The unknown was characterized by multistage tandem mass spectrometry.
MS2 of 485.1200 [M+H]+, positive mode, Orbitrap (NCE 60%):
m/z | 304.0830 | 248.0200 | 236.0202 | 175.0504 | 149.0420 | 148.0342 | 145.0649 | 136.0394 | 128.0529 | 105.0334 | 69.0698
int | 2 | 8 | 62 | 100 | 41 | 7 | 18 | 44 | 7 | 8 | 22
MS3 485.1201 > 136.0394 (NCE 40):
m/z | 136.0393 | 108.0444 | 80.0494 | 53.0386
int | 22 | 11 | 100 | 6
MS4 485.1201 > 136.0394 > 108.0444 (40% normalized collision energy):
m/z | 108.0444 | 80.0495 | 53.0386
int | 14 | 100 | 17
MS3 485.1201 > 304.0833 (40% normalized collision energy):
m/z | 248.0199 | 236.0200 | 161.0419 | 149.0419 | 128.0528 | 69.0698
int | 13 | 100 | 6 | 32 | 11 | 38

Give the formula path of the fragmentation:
C24H25N2O5S2+ -(C17H19NO3S2)-> C7H6NO2+ -(CO)-> C6H6NO+
C24H25N2O5S2+ -(C8H7NO4)-> C16H18NOS2+
What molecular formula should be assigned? C24H24N2O5S2
Chemical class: Benzene and substituted derivatives / Benzoic acids and derivatives
Suggested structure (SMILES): Cc1ccc(C=C2SC(=S)N(CCCCCC(=O)Nc3ccc(C(=O)O)c(O)c3)C2=O)cc1
